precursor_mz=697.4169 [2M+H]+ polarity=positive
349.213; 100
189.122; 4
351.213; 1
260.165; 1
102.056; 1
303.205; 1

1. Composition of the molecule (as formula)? C19H28N2O4
2. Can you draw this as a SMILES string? Cc1cc(C)c(CC(=O)N2CCOC(CN(C)CC(=O)O)C2)c(C)c1
3. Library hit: 2-[methyl({4-[2-(2,4,6-trimethylphenyl)acetyl]morpholin-2-yl}methyl)amino]acetic acid
4. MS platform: Bruker timsTOF Pro 2
5. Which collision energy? 40 eV
6. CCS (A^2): 256.5
